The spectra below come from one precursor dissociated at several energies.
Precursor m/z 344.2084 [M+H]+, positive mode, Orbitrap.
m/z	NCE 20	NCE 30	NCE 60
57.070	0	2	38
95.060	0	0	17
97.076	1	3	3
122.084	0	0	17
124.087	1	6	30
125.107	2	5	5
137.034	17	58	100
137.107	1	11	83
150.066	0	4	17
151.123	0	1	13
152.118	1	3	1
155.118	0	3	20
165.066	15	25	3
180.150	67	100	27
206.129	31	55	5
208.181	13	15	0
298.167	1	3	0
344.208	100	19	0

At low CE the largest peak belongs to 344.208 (C18H26N5O2+); by high CE, 137.034 (C6H5N2O2+) is largest.
{"formula": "C18H25N5O2", "smiles": "CCOc1ncccc1NC(=O)N1CCn2nc(C(C)(C)C)cc2C1"}
